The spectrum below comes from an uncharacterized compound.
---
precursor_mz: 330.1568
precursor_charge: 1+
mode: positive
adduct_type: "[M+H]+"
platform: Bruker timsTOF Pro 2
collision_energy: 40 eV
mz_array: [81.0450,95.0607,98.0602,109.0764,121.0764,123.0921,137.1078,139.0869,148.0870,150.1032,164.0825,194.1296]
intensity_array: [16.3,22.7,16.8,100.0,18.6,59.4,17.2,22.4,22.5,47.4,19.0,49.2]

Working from [M+H]+: M = 330.1568 - 1.0073 = 329.1495 Da.
Accurate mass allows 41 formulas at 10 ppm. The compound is C16H19N5O3 (+2.2 ppm, 10 rings plus double bonds).
Main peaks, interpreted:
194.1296 C10H16N3O+, loss of C6H4N2O2
150.1032 C8H12N3+, loss of C8H8N2O3
148.0870 C8H10N3+, loss of C8H10N2O3
139.0869 C7H11N2O+, loss of C9H9N3O2
123.0921 C7H11N2+, loss of C9H9N3O3
109.0764 C6H9N2+, loss of C10H11N3O3
95.0607 C5H7N2+, loss of C11H13N3O3
Cleaved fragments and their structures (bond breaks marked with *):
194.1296 *CN1CCOC(c2cnn(CC)c2)C1
123.0921 *CC(*)c1cnn(CC)c1
109.0764 *C(*)c1cnn(CC)c1
95.0607 *c1cnn(CC)c1
Identity: 2-(1-ethyl-1H-pyrazol-4-yl)-4-{[3-(furan-3-yl)-1,2,4-oxadiazol-5-yl]methyl}morpholine, C16H19N5O3, structure CCn1cc(C2CN(Cc3nc(-c4ccoc4)no3)CCO2)cn1.
